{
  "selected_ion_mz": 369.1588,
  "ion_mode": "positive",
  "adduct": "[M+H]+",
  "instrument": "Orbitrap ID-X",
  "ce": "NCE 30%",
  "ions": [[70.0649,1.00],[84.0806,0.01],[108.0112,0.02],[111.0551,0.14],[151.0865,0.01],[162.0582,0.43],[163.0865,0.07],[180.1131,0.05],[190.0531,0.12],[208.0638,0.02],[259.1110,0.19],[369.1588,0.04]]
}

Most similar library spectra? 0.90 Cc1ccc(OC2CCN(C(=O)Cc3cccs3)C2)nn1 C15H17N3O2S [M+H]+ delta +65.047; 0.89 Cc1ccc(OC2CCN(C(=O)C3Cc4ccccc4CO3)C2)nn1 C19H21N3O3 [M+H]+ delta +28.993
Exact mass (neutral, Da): 368.1518
Formulas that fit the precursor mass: C14H26F2N4OS2 (-0.2 ppm), C16H24N4O4S (-0.8 ppm), C24H20N2O2 (-2.6 ppm), C11H19F3N8O3 (-4.6 ppm); 39 CHNOPSFCl formulas within 5 ppm
Q: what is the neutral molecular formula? C16H24N4O4S
Motif-indicating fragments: 70.0649 = pyrrolinium (proline/pyrrolidine immonium)
Deduced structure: Cc1ccc(OC2CCN(C(=O)C3CCN(S(C)(=O)=O)CC3)C2)nn1
